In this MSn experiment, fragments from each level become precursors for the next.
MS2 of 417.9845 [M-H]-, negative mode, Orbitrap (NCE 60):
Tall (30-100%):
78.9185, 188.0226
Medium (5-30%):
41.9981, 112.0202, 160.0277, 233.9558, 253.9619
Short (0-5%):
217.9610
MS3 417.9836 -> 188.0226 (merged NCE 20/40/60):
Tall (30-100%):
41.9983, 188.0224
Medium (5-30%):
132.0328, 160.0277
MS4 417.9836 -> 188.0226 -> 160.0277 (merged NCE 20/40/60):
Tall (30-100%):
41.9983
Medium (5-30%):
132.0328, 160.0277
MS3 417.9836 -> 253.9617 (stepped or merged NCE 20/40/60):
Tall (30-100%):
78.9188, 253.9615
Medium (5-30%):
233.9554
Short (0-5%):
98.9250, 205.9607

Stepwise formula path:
C17H10BrFN3O4- -(C8H6BrFNO)-> C9H4N2O3- -(CO)-> C8H4N2O2-
C17H10BrFN3O4- -(C7H4N2O3)-> C10H6BrFNO-
Which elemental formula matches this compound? C17H11BrFN3O4. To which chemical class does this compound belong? Benzenoids > Benzene and substituted derivatives > Halobenzenes. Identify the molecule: Ranirestat. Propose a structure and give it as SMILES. O=C1CC2(C(=O)N1)C(=O)N(Cc1ccc(Br)cc1F)C(=O)c1cccn12.
